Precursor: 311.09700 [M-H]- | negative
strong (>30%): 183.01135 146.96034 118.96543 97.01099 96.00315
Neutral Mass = 312.1045
Candidate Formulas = C12H21FO6S (0.0 ppm), C16H16N4OS (-0.7 ppm), C10H15F3N4O4 (-0.8 ppm), C18H17ClN2O (+4.3 ppm), C7H16F4N4O5 (-4.5 ppm); 25 CHNOPSFCl formulas within 5 ppm
Formula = C16H16N4OS
Groups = amide, pyridine, thiophene, pyrazole
Smiles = Cn1cc(-c2cc(CNC(=O)Cc3cccs3)ccn2)cn1
Instrument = Orbitrap ID-X
Collision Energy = NCE 60%
